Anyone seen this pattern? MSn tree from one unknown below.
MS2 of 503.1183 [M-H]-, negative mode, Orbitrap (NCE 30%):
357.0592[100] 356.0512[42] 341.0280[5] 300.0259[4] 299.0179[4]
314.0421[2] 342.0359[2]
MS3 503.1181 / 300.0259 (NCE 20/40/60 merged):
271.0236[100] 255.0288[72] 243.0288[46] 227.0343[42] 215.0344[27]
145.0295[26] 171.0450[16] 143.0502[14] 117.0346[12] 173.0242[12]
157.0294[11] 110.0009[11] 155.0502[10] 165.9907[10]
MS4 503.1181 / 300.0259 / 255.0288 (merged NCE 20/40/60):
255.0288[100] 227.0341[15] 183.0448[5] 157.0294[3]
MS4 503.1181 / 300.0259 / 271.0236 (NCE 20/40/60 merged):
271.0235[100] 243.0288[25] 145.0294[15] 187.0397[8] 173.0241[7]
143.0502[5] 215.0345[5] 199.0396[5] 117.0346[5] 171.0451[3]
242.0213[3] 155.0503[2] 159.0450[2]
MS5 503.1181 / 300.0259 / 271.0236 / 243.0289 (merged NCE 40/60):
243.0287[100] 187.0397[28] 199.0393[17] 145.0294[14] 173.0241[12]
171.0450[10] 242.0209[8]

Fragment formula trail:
C24H23O12-, minus C9H15O5 gives C15H8O7-, minus CHO2 gives C14H7O5-
C24H23O12-, minus C9H15O5 gives C15H8O7-, minus CHO gives C14H7O6-, minus CO gives C13H7O5-
Question: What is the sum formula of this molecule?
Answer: C24H24O12
Question: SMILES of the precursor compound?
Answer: c1(=O)c(OC2OC(C)C(O)C(O)C2O)c(-c2ccc(O)cc2)oc2c(OC(C)=O)c(OC)cc(O)c12
